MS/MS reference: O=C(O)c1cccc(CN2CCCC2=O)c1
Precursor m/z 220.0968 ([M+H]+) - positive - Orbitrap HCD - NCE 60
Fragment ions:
Big peaks (over 30%): m/z 79.0544 [C6H7+]; 91.0544 [C7H7+]; 119.0495 [C8H7O+]; 135.0446 [C8H7O2+]
Mid-size peaks (5 to 30%): m/z 65.0387; 69.0336 [C4H5O+]; 70.0652 [C4H8N+]; 77.0387 [C6H5+]; 89.0388 [C7H5+]; 95.0494 [C6H7O+]; 98.0603 [C5H8NO+]; 107.0494 [C7H7O+]
Small peaks (up to 5%): m/z 55.0179 [C3H3O+]; 105.0338 [C7H5O+]; 106.0654 [C7H8N+]; 117.0338 [C8H5O+]; 118.0656 [C8H8N+]; 130.0656 [C9H8N+]; 131.0735 [C9H9N+]
